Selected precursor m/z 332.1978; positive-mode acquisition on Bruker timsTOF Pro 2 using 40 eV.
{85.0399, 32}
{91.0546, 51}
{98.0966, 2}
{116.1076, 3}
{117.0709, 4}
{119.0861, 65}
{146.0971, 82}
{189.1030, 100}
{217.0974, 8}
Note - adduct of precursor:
[M+H]+
Neutral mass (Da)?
331.1896
Which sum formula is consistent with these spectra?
C18H25N3O3
Candidate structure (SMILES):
C1(=O)NC(c2ccccc2)CCN1CC(=O)N1CC(C)CC(O)C1
